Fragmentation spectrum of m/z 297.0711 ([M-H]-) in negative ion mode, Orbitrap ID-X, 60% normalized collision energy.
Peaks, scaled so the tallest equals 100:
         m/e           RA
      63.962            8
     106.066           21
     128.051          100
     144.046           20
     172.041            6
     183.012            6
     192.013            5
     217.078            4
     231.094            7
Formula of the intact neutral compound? C16H14N2O2S. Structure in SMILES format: c1ccc2ncccc2c1S(=O)(=O)Nc1ccccc1C.
